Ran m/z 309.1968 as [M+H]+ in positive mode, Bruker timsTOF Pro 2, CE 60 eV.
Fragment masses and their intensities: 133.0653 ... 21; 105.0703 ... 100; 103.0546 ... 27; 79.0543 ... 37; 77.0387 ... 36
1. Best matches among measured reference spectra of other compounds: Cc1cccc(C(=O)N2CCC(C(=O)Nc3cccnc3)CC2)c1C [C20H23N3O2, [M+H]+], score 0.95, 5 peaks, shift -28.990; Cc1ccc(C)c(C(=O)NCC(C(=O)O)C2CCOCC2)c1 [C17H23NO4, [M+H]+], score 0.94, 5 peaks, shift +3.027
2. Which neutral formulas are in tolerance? C20H24N2O (+2.1 ppm), C10H22F2N8O (+3.4 ppm), C19H29ClO (-3.8 ppm), C14H26F2N2O3 (-5.3 ppm), C16H30ClFO2 (-7.5 ppm); 17 CHNOPSFCl formulas within 10 ppm
3. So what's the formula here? C20H24N2O
4. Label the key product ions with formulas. 133.0653 C9H9O+, 105.0703 C8H9+, 103.0546 C8H7+, 79.0543 C6H7+, 77.0387 C6H5+
5. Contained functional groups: amide, aniline nitrogen, benzene ring, piperidine
6. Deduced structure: Cc1ccc(C(=O)N2CCC(Nc3ccccc3)CC2)c(C)c1
